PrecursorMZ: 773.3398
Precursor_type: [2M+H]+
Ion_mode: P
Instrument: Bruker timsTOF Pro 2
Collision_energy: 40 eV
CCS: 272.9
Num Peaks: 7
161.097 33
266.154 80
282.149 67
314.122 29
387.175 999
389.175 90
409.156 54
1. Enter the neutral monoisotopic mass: 386.1664
2. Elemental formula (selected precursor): C42H53N4O6S2+
3. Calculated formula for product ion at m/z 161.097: C11H13O+
4. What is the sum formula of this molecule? C21H26N2O3S
5. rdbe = 10
6. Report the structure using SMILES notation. CC(C)Cc1ccccc1C(=O)NCc1ccc(S(=O)(=O)NC2CC2)cc1
